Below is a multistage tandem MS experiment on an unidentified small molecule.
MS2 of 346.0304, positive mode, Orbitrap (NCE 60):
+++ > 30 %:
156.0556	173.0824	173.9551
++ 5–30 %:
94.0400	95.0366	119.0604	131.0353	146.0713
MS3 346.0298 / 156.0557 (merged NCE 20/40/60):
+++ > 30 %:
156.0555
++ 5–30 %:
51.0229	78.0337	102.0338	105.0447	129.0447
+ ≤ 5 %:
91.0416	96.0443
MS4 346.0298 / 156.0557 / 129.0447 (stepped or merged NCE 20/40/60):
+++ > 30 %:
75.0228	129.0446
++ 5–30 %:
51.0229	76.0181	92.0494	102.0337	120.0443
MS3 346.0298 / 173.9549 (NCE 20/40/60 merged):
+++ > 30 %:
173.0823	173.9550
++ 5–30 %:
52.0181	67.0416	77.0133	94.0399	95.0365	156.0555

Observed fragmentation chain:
C14H13BrN5O+, minus C5H7BrN2O gives C9H6N3+, minus CHN gives C8H5N2+
C14H13BrN5O+, minus C9H8N4 gives C5H5BrNO+
adduct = [M+H]+
formula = C14H12BrN5O
smiles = N#Cc1nccnc1N1CCC(Oc2ccncc2Br)C1
